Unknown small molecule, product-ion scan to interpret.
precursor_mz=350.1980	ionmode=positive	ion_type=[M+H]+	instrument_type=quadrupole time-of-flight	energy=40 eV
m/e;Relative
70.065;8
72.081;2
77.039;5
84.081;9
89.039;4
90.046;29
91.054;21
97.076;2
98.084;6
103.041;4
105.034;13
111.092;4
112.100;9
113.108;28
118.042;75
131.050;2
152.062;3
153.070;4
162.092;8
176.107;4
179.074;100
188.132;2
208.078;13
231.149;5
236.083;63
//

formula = C20H23N5O
smiles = CC1CN(C)CCN1C(=O)c1ccc(Cn2nnc3ccccc32)cc1
